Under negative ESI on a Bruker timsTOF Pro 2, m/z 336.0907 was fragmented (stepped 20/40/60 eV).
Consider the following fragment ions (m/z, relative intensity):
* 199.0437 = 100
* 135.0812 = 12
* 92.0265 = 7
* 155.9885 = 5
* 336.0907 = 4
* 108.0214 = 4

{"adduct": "[M-H]-", "formula": "C16H19NO5S", "smiles": "c1(CO)cccc(O)c1NS(=O)(=O)c1ccc(OCCC)cc1"}
